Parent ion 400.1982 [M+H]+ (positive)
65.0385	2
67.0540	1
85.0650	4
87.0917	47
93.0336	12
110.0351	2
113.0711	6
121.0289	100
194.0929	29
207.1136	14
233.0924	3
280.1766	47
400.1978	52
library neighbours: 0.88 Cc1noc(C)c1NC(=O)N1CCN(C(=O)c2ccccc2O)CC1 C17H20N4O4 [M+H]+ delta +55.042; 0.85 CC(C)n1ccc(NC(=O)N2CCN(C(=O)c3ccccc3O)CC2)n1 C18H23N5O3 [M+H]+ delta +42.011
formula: C20H25N5O4
fragments: 280.1766 C13H22N5O2+, 207.1136 C11H15N2O2+, 194.0929 C9H12N3O2+, 121.0289 C7H5O2+, 113.0711 C5H9N2O+, 93.0336 C6H5O+, 87.0917 C4H11N2+, 85.0650 C5H9O+
smiles: O=C(Nc1cnn(CC2CCCO2)c1)N1CCN(C(=O)c2ccc(O)cc2)CC1
instrument: Bruker timsTOF Pro 2
collision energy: 20/40/60 eV combined
ccs: 201.9
